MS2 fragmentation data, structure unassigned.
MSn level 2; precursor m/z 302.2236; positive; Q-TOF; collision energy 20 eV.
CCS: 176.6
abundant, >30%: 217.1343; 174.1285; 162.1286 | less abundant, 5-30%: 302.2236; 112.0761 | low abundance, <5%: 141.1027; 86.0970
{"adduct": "[M+H]+", "formula": "C18H27N3O", "smiles": "Cc1ccc(CNC(=O)N(C)C2CCC2)c(N2CCCC2)c1"}
